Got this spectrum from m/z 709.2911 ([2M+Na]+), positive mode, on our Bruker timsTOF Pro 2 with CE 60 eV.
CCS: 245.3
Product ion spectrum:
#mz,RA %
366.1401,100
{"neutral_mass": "343.1508", "formula": "C16H20F3N3O2"}
